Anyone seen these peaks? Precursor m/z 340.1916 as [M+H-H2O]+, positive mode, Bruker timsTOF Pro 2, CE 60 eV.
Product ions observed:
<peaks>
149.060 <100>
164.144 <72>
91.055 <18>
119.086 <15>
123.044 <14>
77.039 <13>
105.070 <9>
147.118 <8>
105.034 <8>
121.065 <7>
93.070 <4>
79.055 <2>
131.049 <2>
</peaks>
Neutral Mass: 357.1940
Precursor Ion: C21H26NO3+
Fragments: 164.144 C11H18N+, 149.060 C9H9O2+, 91.055 C7H7+
Diagnostic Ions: 91.055 = benzyl/tropylium, 77.039 = phenyl
Formula: C21H27NO4
Name: 2-(2,3-dihydro-1,4-benzodioxin-6-yl)-N-[(2-hydroxyadamantan-2-yl)methyl]acetamide
Smiles: O=C(Cc1ccc2c(c1)OCCO2)NCC1(O)C2CC3CC(C2)CC1C3
